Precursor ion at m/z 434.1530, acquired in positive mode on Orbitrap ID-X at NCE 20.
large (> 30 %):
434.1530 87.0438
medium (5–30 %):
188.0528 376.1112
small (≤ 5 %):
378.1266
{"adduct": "[M+H]+", "neutral_mass": "433.1460", "formula": "C24H23N3O3S", "smiles": "Cc1ccc(-c2csc(Cn3nc(CC4OCCCO4)c4ccccc4c3=O)n2)cc1", "name": "PHT-7.3"}
